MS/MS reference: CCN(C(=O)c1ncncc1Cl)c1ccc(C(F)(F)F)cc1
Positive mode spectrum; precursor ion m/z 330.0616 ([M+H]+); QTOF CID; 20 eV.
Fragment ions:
mass|abundance (%)
112.991|60
140.986|100
170.078|9
286.036|22
294.086|16
303.052|8
312.052|30
330.062|97
Collision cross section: 167.5
